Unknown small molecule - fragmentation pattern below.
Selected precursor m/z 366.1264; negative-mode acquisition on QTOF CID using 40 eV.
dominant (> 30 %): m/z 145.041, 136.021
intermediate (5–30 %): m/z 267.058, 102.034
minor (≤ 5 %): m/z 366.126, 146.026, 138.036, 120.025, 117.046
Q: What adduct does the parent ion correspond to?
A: [M-H]-
Q: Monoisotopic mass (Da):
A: 367.1332
Q: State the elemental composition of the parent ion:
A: C20H17FN3O3-
Q: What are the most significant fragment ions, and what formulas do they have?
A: 145.041 C8H5N2O-, 136.021 C7H3FNO-, 102.034 C7H4N-
Q: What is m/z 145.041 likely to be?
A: C8H5N2O-
Q: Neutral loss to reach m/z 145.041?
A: C12H12FNO2
Q: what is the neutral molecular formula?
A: C20H18FN3O3
Q: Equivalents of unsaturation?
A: 13
Q: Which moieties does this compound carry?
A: amide; benzene ring; aryl fluoride
Q: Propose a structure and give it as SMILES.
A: CC1(C)CC(NC(=O)c2n[nH]c(=O)c3ccccc23)c2cc(F)ccc2O1
